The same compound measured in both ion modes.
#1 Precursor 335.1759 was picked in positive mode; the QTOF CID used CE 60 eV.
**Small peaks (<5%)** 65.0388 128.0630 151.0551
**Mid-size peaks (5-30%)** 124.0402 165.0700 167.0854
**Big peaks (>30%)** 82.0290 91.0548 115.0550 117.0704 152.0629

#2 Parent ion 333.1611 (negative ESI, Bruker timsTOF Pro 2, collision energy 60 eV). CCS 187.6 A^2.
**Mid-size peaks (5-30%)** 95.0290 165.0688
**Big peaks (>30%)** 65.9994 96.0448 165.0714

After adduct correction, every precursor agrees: 334.1686 from 335.1759 as [M+H]+; 334.1684 from 333.1611 as [M-H]-.
Elemental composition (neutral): C21H22N2O2
Fragment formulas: from the [M+H]+ precursor, 165.0700 C13H9+; 117.0704 C9H9+; 115.0550 C9H7+; 91.0548 C7H7+; 82.0290 C4H4NO+
Top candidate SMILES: Cc1noc(C)c1C(=O)NCCC(c1ccccc1)c1ccccc1
